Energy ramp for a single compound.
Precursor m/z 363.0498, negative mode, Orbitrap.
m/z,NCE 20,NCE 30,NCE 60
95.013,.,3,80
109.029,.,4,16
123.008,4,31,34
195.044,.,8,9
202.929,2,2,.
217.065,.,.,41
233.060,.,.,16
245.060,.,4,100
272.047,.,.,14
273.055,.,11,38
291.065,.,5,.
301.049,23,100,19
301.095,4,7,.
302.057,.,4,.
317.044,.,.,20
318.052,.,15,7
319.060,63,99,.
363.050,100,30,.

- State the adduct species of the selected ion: [M-H]-
- Suggest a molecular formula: C20H12O7
- State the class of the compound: Organoheterocyclic compounds > Benzopyrans > 1-benzopyrans
- Assigned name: Gallein
- Proposed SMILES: O=C1OC2(c3ccccc31)c1ccc(O)c(O)c1Oc1c2ccc(O)c1O
